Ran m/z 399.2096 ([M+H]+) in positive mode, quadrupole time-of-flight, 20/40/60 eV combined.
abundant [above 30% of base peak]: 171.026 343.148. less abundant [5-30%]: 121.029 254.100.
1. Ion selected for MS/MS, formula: C20H29F2N2O4+
2. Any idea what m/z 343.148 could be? C16H21F2N2O4+
3. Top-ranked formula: C20H28F2N2O4
4. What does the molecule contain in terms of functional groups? ester; amide; tertiary amine; benzene ring; piperidine
5. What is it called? tert-butyl 2-({1-[4-(difluoromethoxy)benzoyl]piperidin-4-yl}(methyl)amino)acetate
6. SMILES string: CN(CC(=O)OC(C)(C)C)C1CCN(C(=O)c2ccc(OC(F)F)cc2)CC1
